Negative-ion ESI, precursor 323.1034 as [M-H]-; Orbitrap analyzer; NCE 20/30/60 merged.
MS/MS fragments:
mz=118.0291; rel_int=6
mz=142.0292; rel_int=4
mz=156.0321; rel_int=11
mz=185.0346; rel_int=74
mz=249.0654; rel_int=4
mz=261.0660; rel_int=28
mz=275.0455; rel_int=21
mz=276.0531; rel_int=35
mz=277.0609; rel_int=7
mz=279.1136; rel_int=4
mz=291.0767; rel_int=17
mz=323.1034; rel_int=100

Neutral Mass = 324.1110
Formula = C18H16N2O4
Rdbe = 12
Smiles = c1(OC)ccc(-n2cnc(C(=O)OC)c2-c2ccccc2O)cc1
